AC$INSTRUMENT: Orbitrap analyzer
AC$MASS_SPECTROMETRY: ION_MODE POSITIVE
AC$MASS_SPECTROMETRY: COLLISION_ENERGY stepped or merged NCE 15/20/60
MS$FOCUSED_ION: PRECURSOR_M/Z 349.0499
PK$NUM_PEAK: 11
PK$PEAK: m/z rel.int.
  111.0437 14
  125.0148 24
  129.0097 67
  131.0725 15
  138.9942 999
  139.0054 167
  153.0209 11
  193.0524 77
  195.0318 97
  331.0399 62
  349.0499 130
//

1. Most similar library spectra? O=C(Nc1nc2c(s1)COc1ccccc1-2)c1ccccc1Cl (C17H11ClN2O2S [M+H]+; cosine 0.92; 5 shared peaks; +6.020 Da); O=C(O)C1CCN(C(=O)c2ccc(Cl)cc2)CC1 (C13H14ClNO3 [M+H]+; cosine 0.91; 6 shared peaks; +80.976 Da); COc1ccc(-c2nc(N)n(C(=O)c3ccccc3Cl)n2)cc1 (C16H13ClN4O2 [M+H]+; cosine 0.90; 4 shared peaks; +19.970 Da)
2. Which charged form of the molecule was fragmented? [M+H]+
3. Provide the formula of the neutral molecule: C17H14Cl2N2O2
4. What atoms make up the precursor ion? C17H15Cl2N2O2+
5. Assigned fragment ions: 195.0318 C9H8ClN2O+, 193.0524 C10H10ClN2+, 138.9942 C7H4ClO+
6. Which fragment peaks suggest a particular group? 125.0148 = chlorobenzyl
7. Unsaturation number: 11
8. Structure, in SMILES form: c1cccc(C(=O)N2N=C(C)CC2(O)c2ccc(Cl)cc2)c1Cl
